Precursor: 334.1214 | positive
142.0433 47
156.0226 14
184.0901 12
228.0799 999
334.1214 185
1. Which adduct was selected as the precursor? [M+H]+
2. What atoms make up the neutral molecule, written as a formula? C16H19N3O3S
3. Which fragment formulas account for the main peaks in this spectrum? 228.0799 C9H14N3O2S+; 142.0433 C5H8N3S+
4. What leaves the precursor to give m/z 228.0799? C7H6O
5. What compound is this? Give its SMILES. C1(c2ccccc2)OCC(C)(C(=O)Nc2nnc(CC)s2)CO1
6. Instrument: Orbitrap ID-X
7. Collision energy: NCE 15
